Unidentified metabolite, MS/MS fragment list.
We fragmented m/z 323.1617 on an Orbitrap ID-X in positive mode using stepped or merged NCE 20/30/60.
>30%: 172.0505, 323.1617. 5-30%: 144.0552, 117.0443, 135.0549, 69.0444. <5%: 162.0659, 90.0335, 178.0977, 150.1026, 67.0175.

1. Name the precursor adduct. [M+H]+
2. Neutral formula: C17H18N6O
3. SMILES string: O=C(c1ccc(-n2cccn2)nc1)N1CCCC(c2ccn[nH]2)C1
